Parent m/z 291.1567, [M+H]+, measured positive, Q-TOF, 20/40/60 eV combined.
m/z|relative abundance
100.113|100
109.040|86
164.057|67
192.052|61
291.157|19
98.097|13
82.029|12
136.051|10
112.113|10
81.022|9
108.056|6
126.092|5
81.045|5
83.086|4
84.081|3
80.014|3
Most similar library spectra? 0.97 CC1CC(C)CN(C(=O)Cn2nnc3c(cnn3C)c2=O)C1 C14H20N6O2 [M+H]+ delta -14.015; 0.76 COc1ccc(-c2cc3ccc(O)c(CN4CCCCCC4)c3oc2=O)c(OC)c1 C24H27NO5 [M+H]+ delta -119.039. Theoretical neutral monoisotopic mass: 290.1491. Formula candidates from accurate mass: C13H18N6O2 (+1.0 ppm), C7H20F2N6O4 (-6.8 ppm), C17H22O4 (-8.2 ppm); 22 CHNOPSFCl formulas within 10 ppm. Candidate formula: C13H18N6O2. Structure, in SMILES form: n1nn(CC(=O)N2CCCC(C)C2)c(=O)c2cnn(C)c12.
